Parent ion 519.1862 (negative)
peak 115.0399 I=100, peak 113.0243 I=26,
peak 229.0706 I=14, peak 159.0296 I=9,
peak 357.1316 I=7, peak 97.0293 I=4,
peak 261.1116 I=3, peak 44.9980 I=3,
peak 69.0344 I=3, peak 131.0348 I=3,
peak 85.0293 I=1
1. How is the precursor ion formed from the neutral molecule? [M+HCOO]-
2. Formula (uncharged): C25H30O9
3. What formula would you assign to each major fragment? 261.1116 C15H17O4-, 229.0706 C10H13O6-, 159.0296 C6H7O5-, 115.0399 C5H7O3-, 113.0243 C5H5O3-, 97.0293 C5H5O2-, 44.9980 CHO2-
4. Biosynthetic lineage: Terpenoids; Sesquiterpenoids; Guaiane sesquiterpenoids
5. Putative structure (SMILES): C=C1CC(OC(=O)C(=CCO)COC(=O)C(C)=CCO)C2C(=C)C(=O)OC2C2C(C)C(=O)CC12
6. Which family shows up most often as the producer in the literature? Asteraceae
7. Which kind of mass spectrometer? Orbitrap ID-X
8. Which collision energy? NCE 20%
